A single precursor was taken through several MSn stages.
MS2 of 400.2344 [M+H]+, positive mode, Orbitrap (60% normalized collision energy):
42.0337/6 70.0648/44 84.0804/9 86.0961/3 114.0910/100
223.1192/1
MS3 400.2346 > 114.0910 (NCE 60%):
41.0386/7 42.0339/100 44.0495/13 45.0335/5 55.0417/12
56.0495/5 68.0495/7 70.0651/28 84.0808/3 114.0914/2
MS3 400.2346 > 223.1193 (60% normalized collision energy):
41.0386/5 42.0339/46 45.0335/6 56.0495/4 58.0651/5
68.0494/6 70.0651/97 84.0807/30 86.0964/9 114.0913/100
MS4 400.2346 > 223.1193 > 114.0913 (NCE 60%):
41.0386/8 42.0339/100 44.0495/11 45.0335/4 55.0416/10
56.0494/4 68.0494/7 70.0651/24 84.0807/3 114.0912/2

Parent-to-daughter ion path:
C21H30N5O3+ -(C15H18N4O2)-> C6H12NO+
C21H30N5O3+ -(C11H15NO)-> C10H15N4O2+ -(C4H3N3O)-> C6H12NO+
{"formula": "C21H29N5O3", "smiles": "COc1ccc(C2CCCN2C(=O)Nc2cnn(CCN3CCOCC3)c2)cc1"}
